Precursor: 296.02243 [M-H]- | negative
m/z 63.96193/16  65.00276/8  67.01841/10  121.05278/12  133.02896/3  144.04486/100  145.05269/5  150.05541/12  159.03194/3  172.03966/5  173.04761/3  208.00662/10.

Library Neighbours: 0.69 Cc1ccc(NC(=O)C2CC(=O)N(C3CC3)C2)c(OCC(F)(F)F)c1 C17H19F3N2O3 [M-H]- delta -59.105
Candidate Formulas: C7H12ClN5O4S (-0.5 ppm), C8H5ClFN9O (+2.5 ppm), C10H13F2NO3S2 (-2.6 ppm), C12H11NO6S (-3.4 ppm), C8H13ClFN5S2 (+4.1 ppm); 28 CHNOPSFCl formulas within 5 ppm
Formula: C12H11NO6S
Name: 2-(furan-3-sulfonamido)-4-methoxybenzoic acid
Smiles: O=S(=O)(Nc1cc(OC)ccc1C(=O)O)c1ccoc1
Instrument: Orbitrap ID-X
Collision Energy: NCE 60%
